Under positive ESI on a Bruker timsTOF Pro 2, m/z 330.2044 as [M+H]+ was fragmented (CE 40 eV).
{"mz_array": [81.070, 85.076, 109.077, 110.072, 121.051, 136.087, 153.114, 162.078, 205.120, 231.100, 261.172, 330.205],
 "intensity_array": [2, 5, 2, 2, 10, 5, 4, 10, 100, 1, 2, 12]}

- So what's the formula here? C16H23N7O
- Structure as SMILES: O=C(NC1CCCCC1)N1CCN(c2ccc3nncn3n2)CC1
